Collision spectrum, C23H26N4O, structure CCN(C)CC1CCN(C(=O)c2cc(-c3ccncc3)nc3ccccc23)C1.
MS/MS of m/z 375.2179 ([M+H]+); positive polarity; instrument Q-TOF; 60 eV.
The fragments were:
(151.0553;9) (177.0582;3) (178.0657;12) (179.0636;2) (204.0683;3)(C14H8N2+) (205.0770;100)(C14H9N2+)
(207.0906;2)(C14H11N2+) (262.0987;3)(C16H12N3O+)
CCS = 197.2
